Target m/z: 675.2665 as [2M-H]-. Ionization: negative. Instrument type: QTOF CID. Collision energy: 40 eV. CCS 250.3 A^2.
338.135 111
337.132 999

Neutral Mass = 338.1379
Formula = C18H18N4O3
Fragments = 337.132 C18H17N4O3-
